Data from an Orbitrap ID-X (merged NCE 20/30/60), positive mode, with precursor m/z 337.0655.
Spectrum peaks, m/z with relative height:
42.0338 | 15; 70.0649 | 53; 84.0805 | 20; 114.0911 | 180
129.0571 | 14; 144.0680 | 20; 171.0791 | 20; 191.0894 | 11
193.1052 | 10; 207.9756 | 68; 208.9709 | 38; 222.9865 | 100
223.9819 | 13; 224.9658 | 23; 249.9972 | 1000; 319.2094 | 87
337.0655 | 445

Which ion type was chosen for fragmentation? [M+H]+. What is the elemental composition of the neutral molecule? C14H17BrN4O. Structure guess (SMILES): Brc1ccc2nc(NCCN3CCOCC3)ncc2c1.
